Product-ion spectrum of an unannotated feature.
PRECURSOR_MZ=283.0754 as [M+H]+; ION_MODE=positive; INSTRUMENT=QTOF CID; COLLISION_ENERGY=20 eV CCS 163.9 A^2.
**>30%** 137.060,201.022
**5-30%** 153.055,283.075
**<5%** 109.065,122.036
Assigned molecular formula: C12H14N2O4S
Anyone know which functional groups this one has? methoxy, benzene ring, imidazole
Candidate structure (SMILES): COc1ccc(S(=O)(=O)n2cnc(C)c2)cc1OC
